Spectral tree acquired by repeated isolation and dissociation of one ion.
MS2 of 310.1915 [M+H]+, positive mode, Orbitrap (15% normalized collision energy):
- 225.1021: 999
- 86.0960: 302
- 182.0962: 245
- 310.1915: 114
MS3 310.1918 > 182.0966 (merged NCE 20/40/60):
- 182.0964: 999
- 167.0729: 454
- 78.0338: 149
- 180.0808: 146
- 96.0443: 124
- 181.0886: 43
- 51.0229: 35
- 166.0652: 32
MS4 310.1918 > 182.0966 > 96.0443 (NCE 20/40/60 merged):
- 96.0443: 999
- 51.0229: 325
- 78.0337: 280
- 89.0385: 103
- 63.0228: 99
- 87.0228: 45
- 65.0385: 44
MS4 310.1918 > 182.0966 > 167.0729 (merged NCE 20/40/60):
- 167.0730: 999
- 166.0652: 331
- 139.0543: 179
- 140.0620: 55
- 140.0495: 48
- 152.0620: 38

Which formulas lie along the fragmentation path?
C19H24N3O+ -(C6H12N2O)-> C13H12N+ -(CH3)-> C12H9N+
Question: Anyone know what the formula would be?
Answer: C19H23N3O
Question: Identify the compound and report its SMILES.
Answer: O=C(NC(Cc1ccccn1)c1ccccc1)N1CCCCC1
